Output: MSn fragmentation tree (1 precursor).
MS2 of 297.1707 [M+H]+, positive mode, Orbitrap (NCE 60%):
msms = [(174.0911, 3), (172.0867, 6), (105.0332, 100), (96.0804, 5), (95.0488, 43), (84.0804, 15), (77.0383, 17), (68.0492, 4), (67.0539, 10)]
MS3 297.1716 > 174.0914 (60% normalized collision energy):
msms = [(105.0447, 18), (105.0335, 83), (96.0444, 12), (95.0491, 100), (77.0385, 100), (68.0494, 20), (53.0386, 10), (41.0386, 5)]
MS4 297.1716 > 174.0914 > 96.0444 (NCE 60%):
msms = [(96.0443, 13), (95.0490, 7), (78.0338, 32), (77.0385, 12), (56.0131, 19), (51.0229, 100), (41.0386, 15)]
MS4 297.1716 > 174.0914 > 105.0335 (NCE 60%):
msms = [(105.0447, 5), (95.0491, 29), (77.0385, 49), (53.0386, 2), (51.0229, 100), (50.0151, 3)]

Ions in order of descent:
C17H21N4O+ -(C6H9N3)-> C11H12NO+ -(C6H6)-> C5H6NO+
C17H21N4O+ -(C6H9N3)-> C11H12NO+ -(C4H7N)-> C7H5O+
Deduce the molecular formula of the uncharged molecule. C17H20N4O. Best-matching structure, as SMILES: O=C(c1ccccc1)N1CCC(Cn2cc(C3CC3)nn2)C1.
